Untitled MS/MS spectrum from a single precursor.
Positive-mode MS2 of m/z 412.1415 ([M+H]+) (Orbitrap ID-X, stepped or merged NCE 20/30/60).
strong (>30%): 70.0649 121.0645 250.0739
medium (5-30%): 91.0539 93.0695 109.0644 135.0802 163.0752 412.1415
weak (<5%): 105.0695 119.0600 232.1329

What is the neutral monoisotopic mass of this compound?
411.1350
What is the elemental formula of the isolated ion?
C22H23ClN3O3+
Fragment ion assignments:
250.0739 C12H13ClN3O+, 163.0752 C10H11O2+, 135.0802 C9H11O+, 121.0645 C8H9O+, 70.0649 C4H8N+
Fragment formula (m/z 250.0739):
C12H13ClN3O+
Loss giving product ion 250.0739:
C10H10O2
Notable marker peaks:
91.0539 = benzyl/tropylium; 70.0649 = pyrrolinium (proline/pyrrolidine immonium)
Chemical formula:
C22H22ClN3O3
What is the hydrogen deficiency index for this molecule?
13
Structural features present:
amide, methoxy, benzene ring, pyrrolidine, aryl chloride
Tentative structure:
COc1ccccc1CCC(=O)N1CCCC1c1nc(-c2cccc(Cl)c2)no1
Best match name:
1-{2-[3-(3-CHLOROPHENYL)-1,2,4-OXADIAZOL-5-YL]PYRROLIDIN-1-YL}-3-(2-METHOXYPHENYL)PROPAN-1-ONE
